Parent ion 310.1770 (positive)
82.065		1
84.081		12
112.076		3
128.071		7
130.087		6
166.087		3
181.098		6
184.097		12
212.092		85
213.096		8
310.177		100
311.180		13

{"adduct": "[M+H]+", "formula": "C15H23N3O4", "precursor_ion": "C15H24N3O4+", "fragments": "184.097 C9H14NO3+; 181.098 C9H13N2O2+; 130.087 C6H12NO2+; 128.071 C6H10NO2+; 84.081 C5H10N+", "groups": "carboxylic acid; amide; pyrrolidine", "smiles": "c1(C(C)(C)C)noc(CCC(=O)N2CCC(C)(C(=O)O)C2)n1", "name": "1-[3-(3-tert-butyl-1,2,4-oxadiazol-5-yl)propanoyl]-3-methylpyrrolidine-3-carboxylic acid", "instrument": "Bruker timsTOF Pro 2", "collision_energy": "stepped 20/40/60 eV", "ccs": "175.9"}
